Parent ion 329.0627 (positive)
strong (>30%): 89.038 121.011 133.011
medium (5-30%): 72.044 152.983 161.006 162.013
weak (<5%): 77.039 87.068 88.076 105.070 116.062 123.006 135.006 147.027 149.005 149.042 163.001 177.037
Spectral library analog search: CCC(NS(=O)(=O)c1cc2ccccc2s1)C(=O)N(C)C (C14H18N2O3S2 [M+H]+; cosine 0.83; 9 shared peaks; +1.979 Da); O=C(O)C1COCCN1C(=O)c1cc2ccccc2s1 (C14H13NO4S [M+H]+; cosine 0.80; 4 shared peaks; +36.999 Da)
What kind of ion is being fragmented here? [M+H]+
What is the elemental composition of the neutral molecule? C13H16N2O4S2
Major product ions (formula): 152.983 C7H5S2+; 133.011 C8H5S+; 72.044 C3H6NO+
Assigned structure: COCC(C(N)=O)N(C)S(=O)(=O)c1cc2ccccc2s1
MS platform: Bruker timsTOF Pro 2
CE: 60 eV
Collision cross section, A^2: 169.8
